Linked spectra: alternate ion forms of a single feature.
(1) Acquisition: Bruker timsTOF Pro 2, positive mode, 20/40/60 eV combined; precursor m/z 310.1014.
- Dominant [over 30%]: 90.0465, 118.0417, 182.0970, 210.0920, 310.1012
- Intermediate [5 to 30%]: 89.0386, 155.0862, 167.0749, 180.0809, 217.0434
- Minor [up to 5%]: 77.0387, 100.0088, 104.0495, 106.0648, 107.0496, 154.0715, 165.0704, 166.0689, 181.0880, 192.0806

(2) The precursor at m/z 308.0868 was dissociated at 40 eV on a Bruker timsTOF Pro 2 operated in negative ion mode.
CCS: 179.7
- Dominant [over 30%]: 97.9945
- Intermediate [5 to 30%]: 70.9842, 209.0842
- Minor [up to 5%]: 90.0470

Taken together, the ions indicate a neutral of 309.0941 from 310.1014 as [M+H]+; 309.0941 from 308.0868 as [M-H]-.
Formula: C17H15N3OS
Interpreted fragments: from the [M-H]- precursor, 209.0842 C14H11NO-, 97.9945 C3H2N2S-
Structural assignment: O=C(Nc1ccccc1)c1ccc(CSc2ncc[nH]2)cc1
